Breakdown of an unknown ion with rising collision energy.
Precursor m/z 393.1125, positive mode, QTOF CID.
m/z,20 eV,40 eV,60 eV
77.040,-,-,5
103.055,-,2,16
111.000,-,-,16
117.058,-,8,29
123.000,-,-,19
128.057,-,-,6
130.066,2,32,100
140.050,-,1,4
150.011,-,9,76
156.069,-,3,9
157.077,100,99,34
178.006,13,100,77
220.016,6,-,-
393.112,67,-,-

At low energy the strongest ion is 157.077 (C10H9N2+), but at high energy 130.066 (C9H8N+) outgrows it.
What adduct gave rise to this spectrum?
[M+H]+
Major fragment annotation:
178.006 C9H5ClNO+; 157.077 C10H9N2+; 150.011 C8H5ClN+; 130.066 C9H8N+; 117.058 C8H7N+; 111.000 C6H4Cl+
Which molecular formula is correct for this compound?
C21H17ClN4O2
Proposed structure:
Cc1onc(-c2ccccc2Cl)c1C(=O)NCc1ccccc1-n1cccn1
